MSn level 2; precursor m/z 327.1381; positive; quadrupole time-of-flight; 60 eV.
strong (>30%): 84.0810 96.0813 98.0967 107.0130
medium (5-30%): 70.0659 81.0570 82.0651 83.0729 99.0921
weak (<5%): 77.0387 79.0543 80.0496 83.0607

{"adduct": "[M+H]+", "formula": "C15H22N2O4S", "smiles": "C1CCC(N(C)S(=O)(=O)c2cccc3c2OCCO3)CN1C"}
